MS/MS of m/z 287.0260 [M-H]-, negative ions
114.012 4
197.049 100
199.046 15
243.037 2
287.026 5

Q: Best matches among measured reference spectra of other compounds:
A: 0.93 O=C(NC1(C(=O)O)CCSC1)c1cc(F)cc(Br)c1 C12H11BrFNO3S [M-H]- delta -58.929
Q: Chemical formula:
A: C11H13ClN2O3S
Q: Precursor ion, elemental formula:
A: C11H12ClN2O3S-
Q: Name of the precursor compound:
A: 3-(4-chloro-1-methyl-1H-pyrrole-2-amido)thiolane-3-carboxylic acid
Q: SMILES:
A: Cn1cc(Cl)cc1C(=O)NC1(C(=O)O)CCSC1
Q: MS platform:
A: Bruker timsTOF Pro 2
Q: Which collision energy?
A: 20 eV
Q: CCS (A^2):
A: 166.2
